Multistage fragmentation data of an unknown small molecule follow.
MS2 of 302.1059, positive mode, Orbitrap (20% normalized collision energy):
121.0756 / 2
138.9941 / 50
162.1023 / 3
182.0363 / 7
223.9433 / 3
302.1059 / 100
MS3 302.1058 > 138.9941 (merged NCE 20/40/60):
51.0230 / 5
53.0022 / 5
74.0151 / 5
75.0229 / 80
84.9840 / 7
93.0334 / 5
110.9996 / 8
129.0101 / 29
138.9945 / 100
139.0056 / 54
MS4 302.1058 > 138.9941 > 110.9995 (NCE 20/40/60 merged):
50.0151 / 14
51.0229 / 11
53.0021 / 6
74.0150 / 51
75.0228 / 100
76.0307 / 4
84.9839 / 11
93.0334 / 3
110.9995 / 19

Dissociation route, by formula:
C16H17ClN3O+ -(C9H13N3)-> C7H4ClO+ -(CO)-> C6H4Cl+
The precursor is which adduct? [M+H]+
Proposed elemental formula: C16H16ClN3O
Output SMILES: C1CN(c2ccccn2)CCN1C(=O)c1ccccc1Cl
